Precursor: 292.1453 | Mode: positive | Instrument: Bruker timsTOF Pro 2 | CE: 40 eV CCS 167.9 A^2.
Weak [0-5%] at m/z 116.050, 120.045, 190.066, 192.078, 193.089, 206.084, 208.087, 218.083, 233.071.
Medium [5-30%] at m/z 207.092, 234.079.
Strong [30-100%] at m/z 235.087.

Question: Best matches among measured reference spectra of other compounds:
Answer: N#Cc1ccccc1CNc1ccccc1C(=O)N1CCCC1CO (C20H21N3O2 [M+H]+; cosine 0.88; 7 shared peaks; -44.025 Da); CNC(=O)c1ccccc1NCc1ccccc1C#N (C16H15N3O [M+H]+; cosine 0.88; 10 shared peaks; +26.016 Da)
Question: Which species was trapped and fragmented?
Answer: [M+H]+
Question: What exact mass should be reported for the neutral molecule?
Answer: 291.1372
Question: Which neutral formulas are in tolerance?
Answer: C18H17N3O (+3.0 ppm), C10H18F5N3O (+3.5 ppm), C12H19F2N3O3 (-4.9 ppm), C13H17F4N3 (+7.4 ppm), C15H21N3OS (-8.6 ppm); 20 CHNOPSFCl formulas within 10 ppm
Question: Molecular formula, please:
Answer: C18H17N3O
Question: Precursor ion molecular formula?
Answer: C18H18N3O+
Question: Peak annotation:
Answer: 235.087 C15H11N2O+; 234.079 C15H10N2O+; 207.092 C14H11N2+; 206.084 C14H10N2+; 193.089 C14H11N+
Question: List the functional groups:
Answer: amide; aniline nitrogen; nitrile; benzene ring
Question: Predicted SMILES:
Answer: N#Cc1ccccc1CNc1ccccc1C(=O)NC1CC1
Question: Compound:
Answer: 2-{[(2-cyanophenyl)methyl]amino}-N-cyclopropylbenzamide
